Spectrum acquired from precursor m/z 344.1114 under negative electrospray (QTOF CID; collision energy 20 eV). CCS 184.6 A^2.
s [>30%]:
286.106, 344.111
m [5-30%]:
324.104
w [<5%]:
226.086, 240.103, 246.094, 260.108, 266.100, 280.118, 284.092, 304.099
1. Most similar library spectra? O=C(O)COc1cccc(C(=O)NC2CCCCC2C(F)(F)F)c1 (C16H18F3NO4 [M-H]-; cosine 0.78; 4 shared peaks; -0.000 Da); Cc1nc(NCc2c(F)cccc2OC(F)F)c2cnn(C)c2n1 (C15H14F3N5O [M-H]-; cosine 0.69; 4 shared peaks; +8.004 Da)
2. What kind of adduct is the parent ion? [M-H]-
3. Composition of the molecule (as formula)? C16H18F3NO4
4. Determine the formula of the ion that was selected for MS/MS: C16H17F3NO4-
5. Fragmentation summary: 324.104 C16H16F2NO4-, 286.106 C14H15F3NO2-, 266.100 C14H14F2NO2-
6. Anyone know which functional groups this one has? carboxylic acid, amide, benzene ring, trifluoromethyl
7. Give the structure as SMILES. O=C(O)COc1cccc(NC(=O)C2CCCCC2C(F)(F)F)c1
8. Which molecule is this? rac-2-{3-[(1R,2S)-2-(trifluoromethyl)cyclohexaneamido]phenoxy}acetic acid
